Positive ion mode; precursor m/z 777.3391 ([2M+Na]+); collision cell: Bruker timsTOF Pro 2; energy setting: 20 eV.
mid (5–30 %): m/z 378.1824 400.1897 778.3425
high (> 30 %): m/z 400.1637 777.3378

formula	C22H23N3O3
